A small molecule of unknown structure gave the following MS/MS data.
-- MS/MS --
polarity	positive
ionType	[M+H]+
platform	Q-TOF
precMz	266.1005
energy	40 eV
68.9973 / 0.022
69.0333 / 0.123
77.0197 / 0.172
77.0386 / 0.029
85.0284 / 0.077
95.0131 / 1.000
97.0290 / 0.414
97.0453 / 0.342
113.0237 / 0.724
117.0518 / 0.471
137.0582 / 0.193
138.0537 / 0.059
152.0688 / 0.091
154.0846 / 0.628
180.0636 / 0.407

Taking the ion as [M+H]+, the neutral mass is 266.1005 - 1.0073 = 265.0932 Da.
We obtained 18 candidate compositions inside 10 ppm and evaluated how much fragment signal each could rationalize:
C11H14F3NO3 +2.4 ppm, 100%
C7H16N5O4P -2.9 ppm, 89%
C9H11N7O3 +3.3 ppm, 89%
C11H17F2NO2S -6.0 ppm, 91%
The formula C11H14F3NO3 best accounts for the observed fragments, at +2.4 ppm and RDBE 4.
Fragment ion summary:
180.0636 C7H9F3NO+, loss of C4H6O2
154.0846 C6H11F3N+, loss of C5H4O3
137.0582 C6H8F3+, loss of C5H7NO3
117.0518 C6H7F2+, loss of C5H8FNO3
113.0237 C5H5O3+, loss of C6H10F3N
97.0453 C6H6F+, loss of C5H9F2NO3
95.0131 C5H3O2+, loss of C6H12F3NO
Final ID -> N1(C(=O)C2(C(=O)O)CC2)CCCC(C(F)(F)F)C1 | C11H14F3NO3
